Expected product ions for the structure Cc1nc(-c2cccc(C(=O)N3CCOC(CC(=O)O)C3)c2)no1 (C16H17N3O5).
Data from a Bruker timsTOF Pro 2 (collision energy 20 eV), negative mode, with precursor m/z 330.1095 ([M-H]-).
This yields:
203.046:100%
244.108:69% (C13H14N3O2-)
330.109:49% (C16H16N3O5-)
246.088:26% (C12H12N3O3-)
161.036:18%
182.049:5%
227.082:5% (C13H11N2O2-)
83.024:4% (C3H3N2O-)
204.077:2% (C10H10N3O2-)
